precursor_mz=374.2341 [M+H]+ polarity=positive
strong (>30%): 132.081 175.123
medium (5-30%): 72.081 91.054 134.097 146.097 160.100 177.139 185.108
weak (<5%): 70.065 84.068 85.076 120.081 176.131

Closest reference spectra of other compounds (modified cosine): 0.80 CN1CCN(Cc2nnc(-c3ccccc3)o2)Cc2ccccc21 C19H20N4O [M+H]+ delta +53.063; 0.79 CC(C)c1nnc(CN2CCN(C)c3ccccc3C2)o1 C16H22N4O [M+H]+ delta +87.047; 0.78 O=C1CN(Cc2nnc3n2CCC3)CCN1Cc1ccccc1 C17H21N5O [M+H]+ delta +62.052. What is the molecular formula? C23H27N5. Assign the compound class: Azoles / Pyrazoles. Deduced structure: Cc1nn(-c2ccccc2)c(C)c1C=NN1CCN(Cc2ccccc2)CC1. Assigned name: SANT-1. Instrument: Orbitrap ID-X. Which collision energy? NCE 30%.
